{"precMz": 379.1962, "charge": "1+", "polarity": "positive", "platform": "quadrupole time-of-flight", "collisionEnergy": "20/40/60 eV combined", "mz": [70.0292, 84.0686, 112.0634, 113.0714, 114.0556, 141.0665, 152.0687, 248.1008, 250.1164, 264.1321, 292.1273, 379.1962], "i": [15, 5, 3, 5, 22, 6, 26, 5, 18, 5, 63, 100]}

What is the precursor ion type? [M+H]+. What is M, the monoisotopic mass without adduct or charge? 378.1879. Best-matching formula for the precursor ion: C16H26F3N4O3+. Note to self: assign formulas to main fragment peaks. 292.1273 C12H17F3N3O2+, 152.0687 C6H9F3N+, 114.0556 C5H8NO2+. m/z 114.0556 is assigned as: C5H8NO2+. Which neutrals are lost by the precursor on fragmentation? C4H9NO (morpholine) to 292.1273. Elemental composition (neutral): C16H25F3N4O3. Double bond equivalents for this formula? 5. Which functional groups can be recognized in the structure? lactam; tertiary amine; urea; piperazine; morpholine; trifluoromethyl. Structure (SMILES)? O=C1C(N2CCN(C(=O)N3CCOCC3)CC2)CCCN1CC(F)(F)F.
